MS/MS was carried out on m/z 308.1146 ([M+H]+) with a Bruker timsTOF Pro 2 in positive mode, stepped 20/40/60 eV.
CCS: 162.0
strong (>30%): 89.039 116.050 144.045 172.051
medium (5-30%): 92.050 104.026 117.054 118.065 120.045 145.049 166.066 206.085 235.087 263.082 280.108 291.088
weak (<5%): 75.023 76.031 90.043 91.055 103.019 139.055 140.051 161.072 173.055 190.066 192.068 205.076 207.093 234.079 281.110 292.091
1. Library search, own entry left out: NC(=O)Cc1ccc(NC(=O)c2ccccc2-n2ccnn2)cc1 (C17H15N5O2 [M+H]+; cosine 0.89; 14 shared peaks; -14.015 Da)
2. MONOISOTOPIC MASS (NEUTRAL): 307.1069
3. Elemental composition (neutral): C16H13N5O2
4. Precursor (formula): C16H14N5O2+
5. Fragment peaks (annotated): 291.088 C16H11N4O2+; 172.051 C9H6N3O+; 166.066 C12H8N+; 120.045 C7H6NO+; 92.050 C6H6N+; 89.039 C7H5+; 76.031 C6H4+
6. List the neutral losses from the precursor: H3N (ammonia) to 291.088
7. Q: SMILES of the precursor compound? NC(=O)c1cccc(NC(=O)c2ccccc2-n2ccnn2)c1
